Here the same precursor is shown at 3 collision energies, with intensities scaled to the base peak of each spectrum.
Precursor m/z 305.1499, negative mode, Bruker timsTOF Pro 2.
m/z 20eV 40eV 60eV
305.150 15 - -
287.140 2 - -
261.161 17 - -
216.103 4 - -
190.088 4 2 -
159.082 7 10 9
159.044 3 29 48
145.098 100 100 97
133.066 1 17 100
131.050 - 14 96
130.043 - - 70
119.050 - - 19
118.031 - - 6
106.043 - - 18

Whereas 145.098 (C6H13N2O2-) is the most intense fragment under gentle conditions, 133.066 (C9H9O-) prevails under harsh ones.
{"adduct": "[M-H]-", "fragments": "261.161 C15H21N2O2-, 145.098 C6H13N2O2-, 133.066 C9H9O-, 131.050 C9H7O-, 130.043 C9H6O-, 119.050 C8H7O-, 106.043 C7H6O-", "formula": "C16H22N2O4", "smiles": "C(C(=O)O)N(CCN(C)C)C(=O)C1CCOc2ccccc21"}
